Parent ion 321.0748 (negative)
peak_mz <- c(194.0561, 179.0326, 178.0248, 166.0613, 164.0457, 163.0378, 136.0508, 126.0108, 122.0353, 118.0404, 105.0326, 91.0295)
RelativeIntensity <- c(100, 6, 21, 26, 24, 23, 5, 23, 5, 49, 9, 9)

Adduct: [M-H]-
Candidate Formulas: C12H19FN2O3S2 (-0.1 ppm), C9H15ClF4N4O2 (+0.3 ppm), C8H15F4N4O3P (+0.9 ppm), C20H15FOS (-2.1 ppm), C14H15ClN4O3 (-3.7 ppm); 44 CHNOPSFCl formulas within 5 ppm
Formula: C14H15ClN4O3
Fragments: 194.0561 C8H8N3O3-, 178.0248 C7H4N3O3-, 166.0613 C7H8N3O2-, 164.0457 C7H6N3O2-, 126.0108 C6H5ClN-, 118.0404 C6H4N3-, 105.0326 C5H3N3-, 91.0295 C5H3N2-
Smiles: COCc1cc(=O)n(CC(=O)Nc2ccc(Cl)cc2)c(N)n1
Name: 2-[2-AMINO-4-(METHOXYMETHYL)-6-OXO-1,6-DIHYDROPYRIMIDIN-1-YL]-N-(4-CHLOROPHENYL)ACETAMIDE
Instrument: Orbitrap ID-X
Collision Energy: 60% (normalized)
